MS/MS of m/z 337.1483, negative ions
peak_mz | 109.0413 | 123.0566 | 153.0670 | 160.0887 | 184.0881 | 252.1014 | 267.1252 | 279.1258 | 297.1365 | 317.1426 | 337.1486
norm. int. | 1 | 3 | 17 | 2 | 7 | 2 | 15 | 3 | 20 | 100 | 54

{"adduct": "[M-H]-", "formula": "C16H20F2N4O2", "precursor_ion": "C16H19F2N4O2-", "fragments": "317.1426 C16H18FN4O2-; 297.1365 C16H17N4O2-; 153.0670 C7H9N2O2-", "neutral_losses": "FH (hydrogen fluoride) to 317.1426", "smiles": "Cc1ccc2[nH]c(CNC(=O)C3COCCN3CC(F)F)nc2c1", "name": "4-(2,2-difluoroethyl)-N-[(5-methyl-1H-1,3-benzodiazol-2-yl)methyl]morpholine-3-carboxamide", "instrument": "Bruker timsTOF Pro 2", "collision_energy": "20 eV", "ccs": "179.1"}
